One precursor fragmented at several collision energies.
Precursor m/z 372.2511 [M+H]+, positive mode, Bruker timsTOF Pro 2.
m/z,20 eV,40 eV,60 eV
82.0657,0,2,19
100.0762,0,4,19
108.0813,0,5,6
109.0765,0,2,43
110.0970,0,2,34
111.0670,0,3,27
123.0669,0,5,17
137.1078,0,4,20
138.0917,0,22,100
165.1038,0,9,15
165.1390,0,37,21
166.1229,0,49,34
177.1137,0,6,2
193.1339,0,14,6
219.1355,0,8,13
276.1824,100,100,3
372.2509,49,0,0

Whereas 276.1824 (C14H22N5O+) is the most intense fragment under gentle conditions, 138.0917 (C8H12NO+) prevails under harsh ones.
- Fragmentation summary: 276.1824 C14H22N5O+, 219.1355 C10H15N6+, 166.1229 C10H16NO+, 165.1390 C10H17N2+, 165.1038 C9H13N2O+, 138.0917 C8H12NO+, 137.1078 C8H13N2+, 123.0669 C5H7N4+
- What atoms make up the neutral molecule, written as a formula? C19H29N7O
- Proposed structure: N1(C2CCN(c3nnc(Cn4nc(C)cc4C)n3C)CC2)CCCCC1=O
